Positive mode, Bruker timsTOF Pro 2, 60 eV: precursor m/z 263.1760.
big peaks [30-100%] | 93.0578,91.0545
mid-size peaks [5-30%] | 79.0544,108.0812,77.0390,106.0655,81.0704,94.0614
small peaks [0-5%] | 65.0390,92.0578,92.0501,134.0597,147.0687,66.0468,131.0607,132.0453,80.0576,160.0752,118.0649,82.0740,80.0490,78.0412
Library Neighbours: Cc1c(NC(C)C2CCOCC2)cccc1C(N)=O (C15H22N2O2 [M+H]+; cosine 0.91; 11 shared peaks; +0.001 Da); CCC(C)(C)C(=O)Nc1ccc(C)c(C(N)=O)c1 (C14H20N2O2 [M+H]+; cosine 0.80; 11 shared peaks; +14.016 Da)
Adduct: [M+H]+
Formula: C15H22N2O2
Fragments: 108.0812 C7H10N+, 106.0655 C7H8N+, 91.0545 C7H7+, 79.0544 C6H7+, 77.0390 C6H5+
Rdbe: 6
Smiles: C(=O)(NC)c1cccc(NC(=O)CCC(C)C)c1C
